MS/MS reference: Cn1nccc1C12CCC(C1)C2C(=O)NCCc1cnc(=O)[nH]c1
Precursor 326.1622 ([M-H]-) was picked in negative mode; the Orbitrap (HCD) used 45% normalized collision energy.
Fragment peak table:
mz <- c(41.9981, 82.0292, 95.0609, 109.0401, 121.0402, 138.0667, 161.1077, 164.0458)
intensity <- c(100, 12, 17, 17, 33, 17, 66, 20)
